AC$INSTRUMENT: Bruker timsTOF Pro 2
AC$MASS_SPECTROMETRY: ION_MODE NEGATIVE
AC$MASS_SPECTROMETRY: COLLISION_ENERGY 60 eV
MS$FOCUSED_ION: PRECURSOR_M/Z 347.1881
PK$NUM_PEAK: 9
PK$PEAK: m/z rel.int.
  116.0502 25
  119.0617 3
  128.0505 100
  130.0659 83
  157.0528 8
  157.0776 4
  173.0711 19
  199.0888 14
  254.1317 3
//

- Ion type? [M-H]-
- Write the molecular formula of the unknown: C21H24N4O
- 2D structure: O=C(Cc1c[nH]c2ccccc12)NC1CCN(Cc2ccccn2)CC1
